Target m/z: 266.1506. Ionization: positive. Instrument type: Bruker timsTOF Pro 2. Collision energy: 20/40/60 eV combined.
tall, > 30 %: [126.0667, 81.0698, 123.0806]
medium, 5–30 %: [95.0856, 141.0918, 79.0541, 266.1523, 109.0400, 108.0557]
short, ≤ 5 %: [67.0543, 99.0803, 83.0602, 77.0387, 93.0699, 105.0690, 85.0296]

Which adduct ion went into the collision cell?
[M+H]+
State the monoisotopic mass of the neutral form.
265.1426
Which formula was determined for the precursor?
C13H20N3O3+
Can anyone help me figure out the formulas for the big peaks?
141.0918 C8H13O2+, 126.0667 C5H8N3O+, 123.0806 C8H11O+, 109.0400 C5H5N2O+, 108.0557 C5H6N3+, 95.0856 C7H11+, 81.0698 C6H9+, 79.0541 C6H7+
Identify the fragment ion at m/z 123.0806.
C8H11O+
Which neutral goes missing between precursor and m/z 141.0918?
C5H7N3O
Empirical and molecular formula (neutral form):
C13H19N3O3
Double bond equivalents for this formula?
6
Moieties:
amide, pyrimidine
Structure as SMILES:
Cc1cc(NC(=O)CCC2CCC(C)O2)nc(=O)[nH]1
